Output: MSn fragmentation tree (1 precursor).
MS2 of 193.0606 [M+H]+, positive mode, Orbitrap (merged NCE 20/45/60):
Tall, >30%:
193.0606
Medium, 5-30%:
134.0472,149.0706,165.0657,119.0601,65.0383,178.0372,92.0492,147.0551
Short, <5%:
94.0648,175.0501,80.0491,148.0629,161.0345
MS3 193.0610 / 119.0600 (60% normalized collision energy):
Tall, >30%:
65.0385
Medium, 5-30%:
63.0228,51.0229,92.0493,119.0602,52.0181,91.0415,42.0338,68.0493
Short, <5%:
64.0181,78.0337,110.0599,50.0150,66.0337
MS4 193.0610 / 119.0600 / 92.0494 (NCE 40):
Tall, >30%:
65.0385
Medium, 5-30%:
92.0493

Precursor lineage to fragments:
C9H9N2O3+, minus C2H2O3 gives C7H7N2+, minus CHN gives C6H6N+
Question: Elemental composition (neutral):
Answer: C9H8N2O3
Question: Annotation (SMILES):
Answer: Cn1ncc2c(O)cc(C(=O)O)cc21
